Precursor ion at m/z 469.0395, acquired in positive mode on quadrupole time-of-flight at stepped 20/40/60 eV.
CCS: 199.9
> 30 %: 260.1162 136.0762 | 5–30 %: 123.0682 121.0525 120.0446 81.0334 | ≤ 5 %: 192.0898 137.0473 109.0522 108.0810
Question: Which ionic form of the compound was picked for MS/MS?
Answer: [M+H]+
Question: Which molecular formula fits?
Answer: C20H18Cl2N2O5S
Question: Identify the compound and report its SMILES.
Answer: COc1ccccc1N(CC(=O)NCc1ccco1)S(=O)(=O)c1cc(Cl)ccc1Cl
Question: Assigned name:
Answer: N-[(furan-2-yl)methyl]-2-[N-(2-methoxyphenyl)-2,5-dichlorobenzenesulfonamido]acetamide
